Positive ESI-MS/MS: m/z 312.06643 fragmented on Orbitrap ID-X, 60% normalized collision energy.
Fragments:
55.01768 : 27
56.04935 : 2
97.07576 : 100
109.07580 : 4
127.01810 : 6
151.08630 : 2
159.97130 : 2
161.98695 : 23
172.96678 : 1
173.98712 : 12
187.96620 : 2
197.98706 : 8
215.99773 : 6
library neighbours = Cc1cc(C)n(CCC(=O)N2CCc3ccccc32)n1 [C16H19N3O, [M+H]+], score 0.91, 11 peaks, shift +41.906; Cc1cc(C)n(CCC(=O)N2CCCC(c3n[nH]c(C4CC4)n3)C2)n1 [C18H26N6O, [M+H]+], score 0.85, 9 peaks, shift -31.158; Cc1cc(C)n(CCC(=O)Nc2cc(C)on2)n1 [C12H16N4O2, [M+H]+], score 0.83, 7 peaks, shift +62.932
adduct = [M+H]+
candidate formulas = C14H15Cl2N3O (-0.2 ppm), C12H11ClFN5O2 (+2.0 ppm), C7H16F3N3O3S2 (+2.0 ppm), C18H11F2NS (+3.6 ppm), C12H13F4NO2S (-3.7 ppm); 33 CHNOPSFCl formulas within 5 ppm
formula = C14H15Cl2N3O
precursor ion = C14H16Cl2N3O+
fragments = 161.98695 C6H6Cl2N+; 97.07576 C5H9N2+; 55.01768 C3H3O+
rdbe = 8
groups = amide, benzene ring, pyrazole, aryl chloride
smiles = Cc1cc(C)n(CCC(=O)Nc2cc(Cl)cc(Cl)c2)n1
name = N-(3,5-dichlorophenyl)-3-(3,5-dimethyl-1H-pyrazol-1-yl)propanamide
